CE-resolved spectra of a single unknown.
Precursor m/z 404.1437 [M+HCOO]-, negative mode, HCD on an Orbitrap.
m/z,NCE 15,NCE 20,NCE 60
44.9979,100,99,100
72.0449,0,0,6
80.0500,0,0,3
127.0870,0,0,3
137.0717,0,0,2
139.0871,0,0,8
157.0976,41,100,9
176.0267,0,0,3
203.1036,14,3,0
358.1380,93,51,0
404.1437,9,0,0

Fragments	358.1380 C16H19F3N3O3-; 157.0976 C7H13N2O2-
Formula	C16H20F3N3O3
Smiles	CNC(=O)CC1CN(C(=O)NCc2cccc(C(F)(F)F)c2)CC1O
